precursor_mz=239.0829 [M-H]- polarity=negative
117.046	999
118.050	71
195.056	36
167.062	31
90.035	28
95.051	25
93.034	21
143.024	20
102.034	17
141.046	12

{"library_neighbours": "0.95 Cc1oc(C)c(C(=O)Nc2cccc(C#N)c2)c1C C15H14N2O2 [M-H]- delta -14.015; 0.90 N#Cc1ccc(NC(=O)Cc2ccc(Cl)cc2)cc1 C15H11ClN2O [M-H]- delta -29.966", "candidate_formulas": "C14H12N2O2 (+1.2 ppm), C7H12N8S (-1.6 ppm), C11H16ClF3 (+3.8 ppm), C7H17FN4S2 (+9.6 ppm); 16 CHNOPSFCl formulas within 10 ppm", "formula": "C14H12N2O2", "fragments": "195.056 C12H7N2O-, 167.062 C11H7N2-, 117.046 C7H5N2-", "groups": "amide; nitrile; benzene ring; furan", "smiles": "c1ccc(C#N)cc1NC(=O)c1cc(C)oc1C", "instrument": "Bruker timsTOF Pro 2", "collision_energy": "40 eV", "ccs": "157.8"}
